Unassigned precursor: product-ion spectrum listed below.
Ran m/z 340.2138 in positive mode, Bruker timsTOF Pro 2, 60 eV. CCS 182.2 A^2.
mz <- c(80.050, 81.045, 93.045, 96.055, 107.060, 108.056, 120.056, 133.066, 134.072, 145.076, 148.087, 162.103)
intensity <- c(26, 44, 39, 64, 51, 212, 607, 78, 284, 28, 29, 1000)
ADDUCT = [M+H]+
FORMULA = C19H25N5O
SMILES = O=C(CNCC1CCCN1c1cccnn1)NCCc1ccccc1
